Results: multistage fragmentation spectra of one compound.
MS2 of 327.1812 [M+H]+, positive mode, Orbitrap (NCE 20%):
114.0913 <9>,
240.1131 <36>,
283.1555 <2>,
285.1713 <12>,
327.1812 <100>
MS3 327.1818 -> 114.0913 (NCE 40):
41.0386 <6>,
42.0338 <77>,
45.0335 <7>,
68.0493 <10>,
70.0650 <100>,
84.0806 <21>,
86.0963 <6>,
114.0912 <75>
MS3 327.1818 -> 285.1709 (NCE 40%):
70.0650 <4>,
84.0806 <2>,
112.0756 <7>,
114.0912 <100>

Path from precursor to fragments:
C18H23N4O2+ -(C12H11N3O)-> C6H12NO+
C18H23N4O2+ -(C2H2O)-> C16H21N4O+
Formula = C18H22N4O2
Smiles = CC(=O)c1c(C)nn2c3ccccc3n(CCN3CCOCC3)c12
